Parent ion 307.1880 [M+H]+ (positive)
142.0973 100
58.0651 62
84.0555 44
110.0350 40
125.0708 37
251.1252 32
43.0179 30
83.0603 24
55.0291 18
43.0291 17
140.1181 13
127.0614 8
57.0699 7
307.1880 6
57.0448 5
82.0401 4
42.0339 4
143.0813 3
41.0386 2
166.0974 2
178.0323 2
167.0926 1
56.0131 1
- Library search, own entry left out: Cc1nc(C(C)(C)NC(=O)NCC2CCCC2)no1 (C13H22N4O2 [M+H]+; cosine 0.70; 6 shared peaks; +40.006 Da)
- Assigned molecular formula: C14H22N6O2
- MS2 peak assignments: 142.0973 C6H12N3O+, 125.0708 C6H9N2O+, 110.0350 C4H4N3O+, 84.0555 C3H6N3+, 58.0651 C3H8N+
- Neutral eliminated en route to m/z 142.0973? C8H11N3O
- Fingerprint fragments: 57.0699 = butyl cation
- Translate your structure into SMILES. n1cc(NC(=O)NC(C)(C)c2noc(C)n2)cn1C(C)(C)C
- Which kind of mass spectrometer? Orbitrap ID-X, MSn scans merged into one pseudo-MS2
- Collision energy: merged NCE 20/30/40/60
